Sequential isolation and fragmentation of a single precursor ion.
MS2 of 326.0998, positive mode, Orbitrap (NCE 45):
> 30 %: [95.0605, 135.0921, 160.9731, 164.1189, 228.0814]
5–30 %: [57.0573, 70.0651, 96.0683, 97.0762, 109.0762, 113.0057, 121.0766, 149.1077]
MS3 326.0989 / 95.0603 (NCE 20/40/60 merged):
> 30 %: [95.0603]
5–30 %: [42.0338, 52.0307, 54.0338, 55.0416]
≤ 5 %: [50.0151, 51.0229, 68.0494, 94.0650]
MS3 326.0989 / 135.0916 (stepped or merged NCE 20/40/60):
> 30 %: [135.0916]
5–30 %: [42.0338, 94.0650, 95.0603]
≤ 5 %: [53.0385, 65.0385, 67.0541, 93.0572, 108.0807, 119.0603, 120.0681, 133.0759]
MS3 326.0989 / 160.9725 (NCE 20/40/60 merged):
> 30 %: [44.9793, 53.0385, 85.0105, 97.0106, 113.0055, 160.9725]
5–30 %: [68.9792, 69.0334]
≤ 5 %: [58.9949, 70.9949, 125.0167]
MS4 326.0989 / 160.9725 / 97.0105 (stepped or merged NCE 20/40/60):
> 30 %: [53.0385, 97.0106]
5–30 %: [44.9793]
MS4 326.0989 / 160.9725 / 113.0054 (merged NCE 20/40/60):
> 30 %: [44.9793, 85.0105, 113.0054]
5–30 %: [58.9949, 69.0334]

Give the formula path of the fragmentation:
C14H20N3O2S2+, minus C9H13NO2S2 gives C5H7N2+
C14H20N3O2S2+, minus C6H9NO2S2 gives C8H11N2+
C14H20N3O2S2+, minus C9H15N3 gives C5H5O2S2+, minus O2S gives C5H5S+
C14H20N3O2S2+, minus C9H15N3 gives C5H5O2S2+, minus OS gives C5H5OS+
Q: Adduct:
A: [M+H]+
Q: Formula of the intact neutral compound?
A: C14H19N3O2S2
Q: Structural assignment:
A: c1(C)ccc(S(=O)(=O)N2CCCC(c3ccn(C)n3)C2)s1
